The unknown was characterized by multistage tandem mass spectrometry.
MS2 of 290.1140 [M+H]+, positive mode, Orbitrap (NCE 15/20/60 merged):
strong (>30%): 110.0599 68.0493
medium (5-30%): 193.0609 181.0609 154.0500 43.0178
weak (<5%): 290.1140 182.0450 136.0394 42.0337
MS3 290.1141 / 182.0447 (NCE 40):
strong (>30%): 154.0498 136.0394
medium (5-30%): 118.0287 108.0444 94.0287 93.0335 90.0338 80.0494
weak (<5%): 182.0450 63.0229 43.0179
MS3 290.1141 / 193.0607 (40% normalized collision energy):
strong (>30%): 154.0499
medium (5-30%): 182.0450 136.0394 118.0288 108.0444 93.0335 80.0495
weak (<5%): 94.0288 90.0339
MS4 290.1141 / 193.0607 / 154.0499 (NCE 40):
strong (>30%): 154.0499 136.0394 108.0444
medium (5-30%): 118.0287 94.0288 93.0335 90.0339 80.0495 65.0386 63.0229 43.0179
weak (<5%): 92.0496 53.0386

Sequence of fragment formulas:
C14H16N3O4+, minus C5H7NO gives C9H9N2O3+, minus C2HN gives C7H8NO3+
formula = C14H15N3O4
smiles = c1(C)nc(C(=O)NCc2c(C)noc2C)ccc1C(=O)O
